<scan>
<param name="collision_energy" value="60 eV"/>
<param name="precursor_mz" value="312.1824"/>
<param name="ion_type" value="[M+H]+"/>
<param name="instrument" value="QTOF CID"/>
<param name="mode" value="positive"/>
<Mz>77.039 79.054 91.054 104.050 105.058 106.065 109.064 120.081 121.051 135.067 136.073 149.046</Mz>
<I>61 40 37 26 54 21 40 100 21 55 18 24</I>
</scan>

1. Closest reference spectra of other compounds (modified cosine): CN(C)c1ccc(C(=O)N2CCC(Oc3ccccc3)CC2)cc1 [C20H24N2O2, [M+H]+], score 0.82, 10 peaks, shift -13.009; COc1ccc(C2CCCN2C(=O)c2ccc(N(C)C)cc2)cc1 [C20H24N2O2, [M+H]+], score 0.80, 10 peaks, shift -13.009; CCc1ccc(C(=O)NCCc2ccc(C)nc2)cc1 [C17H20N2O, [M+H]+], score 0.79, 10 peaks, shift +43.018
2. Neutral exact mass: 311.1746
3. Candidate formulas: C17H21N5O (+1.6 ppm), C9H25N7O3S (+3.7 ppm), C12H21F4N5 (+5.8 ppm), C12H27FN3O3P (-7.3 ppm), C14H31ClNO2P (-9.5 ppm); 20 CHNOPSFCl formulas within 10 ppm
4. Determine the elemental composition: C17H21N5O
5. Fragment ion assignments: 135.067 C6H7N4+; 120.081 C8H10N+; 105.058 C7H7N+; 79.054 C6H7+; 77.039 C6H5+
6. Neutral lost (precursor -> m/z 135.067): C11H15NO
7. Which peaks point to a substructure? 77.039 = phenyl
8. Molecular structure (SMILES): CN(C)c1cccc(C(=O)Nc2cncnc2N2CCCC2)c1
